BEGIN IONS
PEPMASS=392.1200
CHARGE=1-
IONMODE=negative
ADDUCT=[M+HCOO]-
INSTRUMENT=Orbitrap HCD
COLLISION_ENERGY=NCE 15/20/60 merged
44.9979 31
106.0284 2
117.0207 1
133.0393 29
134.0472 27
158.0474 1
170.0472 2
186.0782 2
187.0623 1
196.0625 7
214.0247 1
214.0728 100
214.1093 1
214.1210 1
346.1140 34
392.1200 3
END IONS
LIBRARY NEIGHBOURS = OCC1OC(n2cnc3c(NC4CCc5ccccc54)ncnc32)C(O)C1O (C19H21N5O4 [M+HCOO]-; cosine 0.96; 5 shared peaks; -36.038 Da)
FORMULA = C15H17N5O5
PRECURSOR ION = C16H18N5O7-
FRAGMENTS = 346.1140 C15H16N5O5-; 214.0728 C10H8N5O-; 196.0625 C10H6N5-; 134.0472 C5H4N5-; 133.0393 C5H3N5-
NP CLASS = Alkaloids / Pseudoalkaloids
SMILES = n1(C2OC(CO)C(O)C2O)cnc2c(NCc3ccco3)ncnc21
NAME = Kinetin riboside
MAIN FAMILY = Arecaceae
